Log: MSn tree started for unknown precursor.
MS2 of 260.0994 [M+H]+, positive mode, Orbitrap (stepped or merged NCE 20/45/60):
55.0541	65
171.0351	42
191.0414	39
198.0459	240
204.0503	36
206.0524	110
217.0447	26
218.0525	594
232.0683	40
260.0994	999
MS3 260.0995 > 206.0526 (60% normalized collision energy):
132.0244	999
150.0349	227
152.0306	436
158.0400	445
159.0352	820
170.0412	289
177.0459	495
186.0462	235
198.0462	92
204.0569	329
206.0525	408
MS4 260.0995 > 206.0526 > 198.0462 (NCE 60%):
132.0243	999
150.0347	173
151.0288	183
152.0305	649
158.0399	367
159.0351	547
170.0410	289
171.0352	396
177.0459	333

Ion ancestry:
C14H12F2N3+ -(C4H6)-> C10H6F2N3+
{"formula": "C14H11F2N3", "smiles": "N#Cc1cnc2c(F)cc(F)cc2c1N1CCCC1", "name": "6,8-difluoro-4-(pyrrolidin-1-yl)quinoline-3-carbonitrile"}
